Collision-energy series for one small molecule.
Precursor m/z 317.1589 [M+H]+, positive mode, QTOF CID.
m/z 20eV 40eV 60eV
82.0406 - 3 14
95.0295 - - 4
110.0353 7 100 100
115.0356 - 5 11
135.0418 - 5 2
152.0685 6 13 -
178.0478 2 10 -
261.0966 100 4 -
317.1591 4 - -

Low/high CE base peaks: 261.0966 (C10H12F3N4O+) / 110.0353 (C4H4N3O+).
{"fragments": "261.0966 C10H12F3N4O+; 178.0478 C7H7F3NO+; 152.0685 C6H9F3N+; 115.0356 C6H5F2+; 110.0353 C4H4N3O+", "formula": "C14H19F3N4O", "smiles": "CC(C)(C)n1cc(NC(=O)N2CC=C(C(F)(F)F)CC2)cn1"}
